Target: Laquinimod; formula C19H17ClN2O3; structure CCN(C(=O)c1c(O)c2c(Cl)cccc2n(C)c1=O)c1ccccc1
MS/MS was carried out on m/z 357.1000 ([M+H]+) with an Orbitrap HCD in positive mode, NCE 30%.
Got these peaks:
(94.065,5) (C6H8N+),(122.096,100) (C8H12N+),(236.011,75) (C11H7ClNO3+),(254.021,89)
